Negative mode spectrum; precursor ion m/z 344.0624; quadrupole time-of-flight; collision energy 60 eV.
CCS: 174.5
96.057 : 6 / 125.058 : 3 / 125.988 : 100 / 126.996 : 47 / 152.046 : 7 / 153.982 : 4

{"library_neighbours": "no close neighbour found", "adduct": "[M-H]-", "candidate_formulas": "C14H14ClF2N3O3 (+1.5 ppm), C10H15F4N5S2 (-2.4 ppm), C11H18Cl2F5NO (+3.2 ppm), C11H21Cl2N3O3S (+4.7 ppm), C12H18F3NO3S2 (+4.8 ppm); 92 CHNOPSFCl formulas within 10 ppm", "formula": "C14H14ClF2N3O3", "precursor_ion": "C14H13ClF2N3O3-", "smiles": "COc1c(NC(=O)c2cc(Cl)ccc2OC(F)F)c(C)nn1C"}
